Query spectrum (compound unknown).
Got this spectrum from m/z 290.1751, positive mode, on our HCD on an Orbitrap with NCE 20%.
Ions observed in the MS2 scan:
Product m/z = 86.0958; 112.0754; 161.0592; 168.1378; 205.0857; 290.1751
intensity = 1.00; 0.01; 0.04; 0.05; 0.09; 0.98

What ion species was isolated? [M+H]+
What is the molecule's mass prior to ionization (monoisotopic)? 289.1678
The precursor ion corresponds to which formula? C17H24NO3+
Which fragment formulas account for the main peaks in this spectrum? 205.0857 C12H13O3+, 168.1378 C10H18NO+, 161.0592 C10H9O2+, 86.0958 C5H12N+
Peak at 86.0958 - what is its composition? C5H12N+
Neutral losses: C5H11N (piperidine) to 205.0857
What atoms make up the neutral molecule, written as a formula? C17H23NO3
From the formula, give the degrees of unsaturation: 7
What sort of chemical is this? Organoheterocyclic compounds / Benzodioxoles
Classification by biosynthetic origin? Alkaloids / Lysine alkaloids
Which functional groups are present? amide, benzene ring, piperidine
Suggested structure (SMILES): O=C(CCCCc1ccc2c(c1)OCO2)N1CCCCC1
Identified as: Tetrahydropiperine
Most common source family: Piperaceae
